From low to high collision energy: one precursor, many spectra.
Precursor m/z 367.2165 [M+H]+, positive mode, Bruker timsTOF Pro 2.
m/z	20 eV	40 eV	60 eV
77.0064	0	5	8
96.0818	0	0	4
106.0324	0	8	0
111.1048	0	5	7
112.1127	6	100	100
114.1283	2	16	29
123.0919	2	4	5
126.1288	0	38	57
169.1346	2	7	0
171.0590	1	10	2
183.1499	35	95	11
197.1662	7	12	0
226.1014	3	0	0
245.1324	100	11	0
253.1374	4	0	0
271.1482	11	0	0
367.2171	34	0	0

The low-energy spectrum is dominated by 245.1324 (C11H21N2O2S+), the high-energy spectrum by 112.1127 (C7H14N+).
1. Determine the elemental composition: C18H30N4O2S
2. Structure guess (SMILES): CCn1cc(C2CS(=O)CCN2CC(=O)N2C(C)CCCC2C)cn1
